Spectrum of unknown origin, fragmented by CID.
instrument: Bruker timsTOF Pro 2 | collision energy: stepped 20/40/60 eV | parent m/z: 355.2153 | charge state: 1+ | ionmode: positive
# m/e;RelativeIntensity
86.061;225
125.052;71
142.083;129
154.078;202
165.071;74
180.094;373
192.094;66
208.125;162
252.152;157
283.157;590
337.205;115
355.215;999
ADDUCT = [M+H]+
FORMULA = C17H27FN4O3
GROUPS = amide; aniline nitrogen; morpholine; pyrimidine; aryl fluoride
SMILES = CCc1ncnc(N2CC(COCC(=O)N(C)C)OC(C)(C)C2)c1F
